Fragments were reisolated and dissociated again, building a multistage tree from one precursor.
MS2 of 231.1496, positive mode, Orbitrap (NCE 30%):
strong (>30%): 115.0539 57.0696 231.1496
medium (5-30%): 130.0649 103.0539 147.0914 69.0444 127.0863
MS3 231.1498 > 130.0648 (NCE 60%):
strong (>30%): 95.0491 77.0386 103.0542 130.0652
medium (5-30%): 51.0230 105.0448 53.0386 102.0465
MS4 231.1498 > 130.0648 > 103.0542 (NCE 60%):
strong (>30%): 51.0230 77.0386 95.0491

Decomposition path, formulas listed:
C14H19N2O+ -(C5H11NO)-> C9H8N+ -(CHN)-> C8H7+
- What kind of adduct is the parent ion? [M+H]+
- Anyone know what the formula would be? C14H18N2O
- SMILES: CC(C)(C)C(=O)N1N=CCC1c1ccccc1
